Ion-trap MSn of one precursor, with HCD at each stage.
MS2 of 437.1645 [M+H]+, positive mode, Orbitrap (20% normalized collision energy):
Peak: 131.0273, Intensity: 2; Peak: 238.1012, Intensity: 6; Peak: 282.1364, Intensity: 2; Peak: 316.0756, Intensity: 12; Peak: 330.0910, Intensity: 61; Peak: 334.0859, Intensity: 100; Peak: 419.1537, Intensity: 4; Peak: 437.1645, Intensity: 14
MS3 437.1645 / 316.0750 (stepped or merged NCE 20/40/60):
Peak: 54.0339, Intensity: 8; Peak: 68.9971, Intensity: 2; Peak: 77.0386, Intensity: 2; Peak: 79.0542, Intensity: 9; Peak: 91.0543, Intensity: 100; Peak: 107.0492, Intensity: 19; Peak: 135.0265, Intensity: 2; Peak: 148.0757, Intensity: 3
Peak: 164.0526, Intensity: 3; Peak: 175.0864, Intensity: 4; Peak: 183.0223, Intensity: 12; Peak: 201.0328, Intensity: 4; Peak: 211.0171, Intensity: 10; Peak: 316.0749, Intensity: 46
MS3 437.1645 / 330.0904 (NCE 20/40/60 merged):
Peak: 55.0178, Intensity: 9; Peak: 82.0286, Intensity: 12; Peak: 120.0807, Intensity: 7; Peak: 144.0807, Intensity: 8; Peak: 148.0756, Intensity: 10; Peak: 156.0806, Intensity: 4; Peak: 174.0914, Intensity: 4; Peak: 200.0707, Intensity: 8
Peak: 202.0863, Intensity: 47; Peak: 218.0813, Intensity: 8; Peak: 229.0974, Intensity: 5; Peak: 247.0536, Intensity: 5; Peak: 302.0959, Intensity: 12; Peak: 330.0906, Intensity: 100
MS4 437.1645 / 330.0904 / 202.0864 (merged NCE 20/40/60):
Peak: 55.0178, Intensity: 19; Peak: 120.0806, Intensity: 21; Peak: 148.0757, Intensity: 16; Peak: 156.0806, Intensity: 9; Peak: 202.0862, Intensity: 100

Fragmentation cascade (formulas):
C23H25N4O3S+, minus C8H11N gives C15H14N3O3S+
C23H25N4O3S+, minus C7H9N gives C16H16N3O3S+
What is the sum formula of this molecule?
C23H24N4O3S
2D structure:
Cc1ccc(NC(=O)c2cnc(SCC(=O)NCc3ccccc3)n(C)c2=O)cc1C
